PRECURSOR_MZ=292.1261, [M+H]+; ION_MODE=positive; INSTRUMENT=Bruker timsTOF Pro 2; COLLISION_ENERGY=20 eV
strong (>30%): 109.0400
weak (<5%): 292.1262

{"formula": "C15H15F2N3O", "smiles": "c1c(C(=O)N(Cc2c(F)cccc2F)C2CC2)cnn1C"}
